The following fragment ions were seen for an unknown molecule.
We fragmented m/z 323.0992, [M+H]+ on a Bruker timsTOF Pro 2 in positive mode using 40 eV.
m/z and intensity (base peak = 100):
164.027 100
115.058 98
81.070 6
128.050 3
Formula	C16H19ClN2OS
Rdbe	8
Groups	amide; thioether; benzene ring; indole; aryl chloride
Smiles	O=C(Cc1c[nH]c2ccc(Cl)cc12)NCC1CCSCC1
